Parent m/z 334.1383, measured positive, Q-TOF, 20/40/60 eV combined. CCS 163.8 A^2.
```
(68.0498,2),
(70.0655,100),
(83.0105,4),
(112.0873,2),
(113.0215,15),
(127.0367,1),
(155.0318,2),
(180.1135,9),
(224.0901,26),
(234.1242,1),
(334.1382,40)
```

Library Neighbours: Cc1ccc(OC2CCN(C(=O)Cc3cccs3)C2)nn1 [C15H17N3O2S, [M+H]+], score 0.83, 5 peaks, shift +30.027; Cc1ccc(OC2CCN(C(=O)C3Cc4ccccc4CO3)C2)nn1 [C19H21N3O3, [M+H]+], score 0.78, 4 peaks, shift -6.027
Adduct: [M+H]+
Candidate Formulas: C14H18F3N3O3 (+3.0 ppm), C18H21FNO2P (+4.9 ppm), C12H23N5O2S2 (+5.1 ppm); 54 CHNOPSFCl formulas within 10 ppm
Formula: C14H18F3N3O3
Groups: amide, pyrrolidine, trifluoromethyl
Smiles: O=C(CCOCC(F)(F)F)N1CCCC1c1noc(C2CC2)n1
